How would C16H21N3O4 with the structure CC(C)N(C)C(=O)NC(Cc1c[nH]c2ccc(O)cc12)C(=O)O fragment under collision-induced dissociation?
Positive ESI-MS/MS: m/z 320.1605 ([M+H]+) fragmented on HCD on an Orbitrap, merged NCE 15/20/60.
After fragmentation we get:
175.0868:100[C10H11N2O+] 58.0288:82[C2H4NO+] 100.0757:60[C5H10NO+] 320.1606:22[C16H22N3O4+] 74.0964:19[C4H12N+] 274.1555:16[C15H20N3O2+] 148.0758:14[C9H10NO+] 43.0543:12[C3H7+]
